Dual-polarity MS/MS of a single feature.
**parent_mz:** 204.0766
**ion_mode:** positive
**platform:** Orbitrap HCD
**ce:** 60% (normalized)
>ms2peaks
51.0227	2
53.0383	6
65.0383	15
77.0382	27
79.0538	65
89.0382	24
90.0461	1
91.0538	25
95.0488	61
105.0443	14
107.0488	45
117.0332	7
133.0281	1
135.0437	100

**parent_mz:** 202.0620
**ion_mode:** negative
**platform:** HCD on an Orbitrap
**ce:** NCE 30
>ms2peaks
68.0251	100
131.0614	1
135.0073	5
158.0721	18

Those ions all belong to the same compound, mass 203.0693 from 204.0766 as [M+H]+; 203.0693 from 202.0620 as [M-H]-.
Formula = C10H9N3O2
Fragments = from the [M-H]- precursor, 158.0721 C9H8N3-, 68.0251 C2H2N3-
Smiles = O=C(O)c1cccc(Cn2cncn2)c1
